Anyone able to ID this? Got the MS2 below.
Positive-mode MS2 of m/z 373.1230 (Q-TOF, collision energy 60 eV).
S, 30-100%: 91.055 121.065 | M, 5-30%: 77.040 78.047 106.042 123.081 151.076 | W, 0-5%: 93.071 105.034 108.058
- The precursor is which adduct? [M+H]+
- What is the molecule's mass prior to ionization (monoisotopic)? 372.1144
- Looking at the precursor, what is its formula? C19H21N2O4S+
- Main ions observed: 121.065 C8H9O+; 106.042 C7H6O+; 91.055 C7H7+; 78.047 C6H6+; 77.040 C6H5+
- formula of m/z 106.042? C7H6O+
- Going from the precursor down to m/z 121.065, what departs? C11H12N2O3S
- Which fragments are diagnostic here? 91.055 = benzyl/tropylium; 77.040 = phenyl
- MolecularFormula: C19H20N2O4S
- Index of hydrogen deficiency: 11
- Present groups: methoxy, sulfonamide, benzene ring, pyridine
- Molecular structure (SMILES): COc1ccc(OC)c(CNS(=O)(=O)c2cccc3cc(C)cnc23)c1
